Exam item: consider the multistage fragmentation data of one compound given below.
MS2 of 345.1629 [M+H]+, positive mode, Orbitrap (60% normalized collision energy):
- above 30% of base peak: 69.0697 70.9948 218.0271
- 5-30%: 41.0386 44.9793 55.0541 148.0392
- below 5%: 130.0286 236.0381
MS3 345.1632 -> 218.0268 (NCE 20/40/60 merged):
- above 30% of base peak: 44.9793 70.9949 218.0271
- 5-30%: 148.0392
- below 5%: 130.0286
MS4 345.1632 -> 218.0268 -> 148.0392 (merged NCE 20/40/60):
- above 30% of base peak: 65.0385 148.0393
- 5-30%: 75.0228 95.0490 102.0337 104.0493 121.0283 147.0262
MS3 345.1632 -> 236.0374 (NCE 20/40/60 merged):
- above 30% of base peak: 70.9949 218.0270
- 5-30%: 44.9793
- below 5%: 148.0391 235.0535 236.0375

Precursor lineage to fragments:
C19H25N2O2S+ -(C8H17N)-> C11H8NO2S+
Deduce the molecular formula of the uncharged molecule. C19H24N2O2S. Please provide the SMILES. CC1(C)CCCCC1NCc1csc(-c2cccc(C(=O)O)c2)n1.
